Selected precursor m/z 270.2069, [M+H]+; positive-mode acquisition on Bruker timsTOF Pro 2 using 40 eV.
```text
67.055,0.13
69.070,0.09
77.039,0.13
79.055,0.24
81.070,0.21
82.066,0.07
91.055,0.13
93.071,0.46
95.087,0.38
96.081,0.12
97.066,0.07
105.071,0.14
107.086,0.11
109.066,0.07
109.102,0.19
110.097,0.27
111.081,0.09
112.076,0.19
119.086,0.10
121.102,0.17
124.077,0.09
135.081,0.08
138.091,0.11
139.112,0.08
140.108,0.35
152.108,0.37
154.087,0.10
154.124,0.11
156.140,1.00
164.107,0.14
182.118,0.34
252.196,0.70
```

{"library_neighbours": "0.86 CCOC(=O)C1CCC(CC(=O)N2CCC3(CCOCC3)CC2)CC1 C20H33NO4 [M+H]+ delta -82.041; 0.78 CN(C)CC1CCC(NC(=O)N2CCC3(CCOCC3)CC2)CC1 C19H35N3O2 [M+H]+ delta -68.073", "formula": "C15H27NO3", "fragments": "252.196 C15H26NO2+, 182.118 C10H16NO2+, 156.140 C9H18NO+, 152.108 C9H14NO+, 140.108 C8H14NO+, 110.097 C7H12N+, 95.087 C7H11+, 93.071 C7H9+", "neutral_losses": "H2O (water) to 252.196", "groups": "amide, alcohol, piperidine", "smiles": "CC(C)C(O)CC(=O)N1CCC2(CCOCC2)CC1", "name": "3-hydroxy-4-methyl-1-{3-oxa-9-azaspiro[5.5]undecan-9-yl}pentan-1-one"}
